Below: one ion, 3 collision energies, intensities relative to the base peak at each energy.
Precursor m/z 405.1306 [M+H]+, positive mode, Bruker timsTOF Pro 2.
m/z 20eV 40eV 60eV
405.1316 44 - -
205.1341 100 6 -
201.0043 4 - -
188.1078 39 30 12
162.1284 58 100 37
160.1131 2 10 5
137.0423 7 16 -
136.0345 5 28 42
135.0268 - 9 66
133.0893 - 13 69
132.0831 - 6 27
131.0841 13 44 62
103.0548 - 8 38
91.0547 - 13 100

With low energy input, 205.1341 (C12H17N2O+) is the prominent product ion; with high energy input, 91.0547 (C7H7+) is.
{"fragments": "205.1341 C12H17N2O+; 188.1078 C12H14NO+; 162.1284 C11H16N+; 137.0423 C8H9S+; 136.0345 C8H8S+; 135.0268 C8H7S+; 133.0893 C9H11N+; 131.0841 C10H11+", "formula": "C20H24N2O3S2", "smiles": "N(C)(CC1(c2ccccc2)CC1)C(=O)NC1CC(C)S(=O)(=O)c2sccc21"}
